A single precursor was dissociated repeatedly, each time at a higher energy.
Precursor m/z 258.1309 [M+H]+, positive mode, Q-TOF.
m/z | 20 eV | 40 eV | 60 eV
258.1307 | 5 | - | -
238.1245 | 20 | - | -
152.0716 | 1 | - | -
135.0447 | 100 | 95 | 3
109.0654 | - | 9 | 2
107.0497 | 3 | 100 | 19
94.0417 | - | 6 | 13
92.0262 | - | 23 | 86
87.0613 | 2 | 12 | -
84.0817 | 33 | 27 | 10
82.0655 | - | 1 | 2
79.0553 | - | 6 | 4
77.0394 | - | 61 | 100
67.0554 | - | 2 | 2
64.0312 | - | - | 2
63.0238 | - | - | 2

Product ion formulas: 238.1245 C13H17FNO2+, 135.0447 C8H7O2+, 94.0417 C6H6O+, 92.0262 C6H4O+, 87.0613 C5H8F+, 84.0817 C5H10N+. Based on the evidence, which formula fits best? C13H17F2NO2. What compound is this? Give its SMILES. COc1cccc(C(=O)NCCCC(C)(F)F)c1.
